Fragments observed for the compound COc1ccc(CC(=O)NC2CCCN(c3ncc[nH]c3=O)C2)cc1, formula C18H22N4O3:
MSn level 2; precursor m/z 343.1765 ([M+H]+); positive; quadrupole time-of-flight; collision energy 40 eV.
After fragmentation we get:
84.081;6 / 97.040;3 / 112.051;3 / 121.065;49 / 124.051;34 / 137.072;5 / 149.071;2 / 150.067;31 / 161.072;3 / 178.098;100 / 232.134;8
CCS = 180.5
